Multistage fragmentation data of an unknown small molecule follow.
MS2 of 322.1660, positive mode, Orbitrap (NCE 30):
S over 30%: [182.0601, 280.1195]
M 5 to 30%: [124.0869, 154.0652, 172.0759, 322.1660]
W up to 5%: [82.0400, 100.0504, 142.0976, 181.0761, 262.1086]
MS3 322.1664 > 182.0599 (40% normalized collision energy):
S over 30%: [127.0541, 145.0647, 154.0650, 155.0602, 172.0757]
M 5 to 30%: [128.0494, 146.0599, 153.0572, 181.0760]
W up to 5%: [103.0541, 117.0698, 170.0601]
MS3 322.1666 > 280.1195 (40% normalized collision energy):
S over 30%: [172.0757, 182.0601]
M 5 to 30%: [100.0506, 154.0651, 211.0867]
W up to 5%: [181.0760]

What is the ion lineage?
C18H20N5O+ -(C6H12N4)-> C12H8NO+
C18H20N5O+ -(C3H6)-> C15H14N5O+
adduct	[M+H]+
formula	C18H19N5O
smiles	C(C)(C)n1ncnc1CNC(=O)c1cncc(-c2ccccc2)c1
